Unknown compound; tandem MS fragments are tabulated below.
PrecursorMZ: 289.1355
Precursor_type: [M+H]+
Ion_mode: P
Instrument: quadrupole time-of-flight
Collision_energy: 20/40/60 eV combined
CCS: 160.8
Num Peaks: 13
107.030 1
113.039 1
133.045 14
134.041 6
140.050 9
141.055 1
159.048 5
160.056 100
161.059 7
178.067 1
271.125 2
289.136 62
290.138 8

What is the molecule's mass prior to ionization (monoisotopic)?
288.1274
Formula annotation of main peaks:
160.056 C10H7FN+, 159.048 C10H6FN+, 140.050 C10H6N+
Neutral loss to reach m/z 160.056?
C6H11NO2
Molecular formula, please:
C16H17FN2O2
Assigned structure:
O=C(O)C1CCCN(Cc2cc(F)cc3cccnc23)C1
